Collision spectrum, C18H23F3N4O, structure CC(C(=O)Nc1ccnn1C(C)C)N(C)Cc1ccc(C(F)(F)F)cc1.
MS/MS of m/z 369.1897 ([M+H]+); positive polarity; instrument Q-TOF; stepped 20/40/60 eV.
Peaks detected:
strong (>30%): 369.190 216.101 159.042
medium (5-30%): 126.103 109.046
weak (<5%): 327.144 84.056
Collision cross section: 187.6
